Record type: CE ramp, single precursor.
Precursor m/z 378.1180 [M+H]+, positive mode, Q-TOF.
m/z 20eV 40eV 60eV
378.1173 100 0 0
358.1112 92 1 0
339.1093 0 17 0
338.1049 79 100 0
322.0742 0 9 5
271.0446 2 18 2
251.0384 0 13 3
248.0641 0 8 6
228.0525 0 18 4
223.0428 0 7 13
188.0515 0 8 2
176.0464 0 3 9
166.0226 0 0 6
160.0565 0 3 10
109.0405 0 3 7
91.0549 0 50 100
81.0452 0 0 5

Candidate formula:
C17H14F3N5O2
Proposed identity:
1-(6-methoxypyridazin-3-yl)-N-(3-methylphenyl)-5-(trifluoromethyl)-1H-pyrazole-4-carboxamide
Proposed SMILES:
COc1ccc(-n2ncc(C(=O)Nc3cccc(C)c3)c2C(F)(F)F)nn1
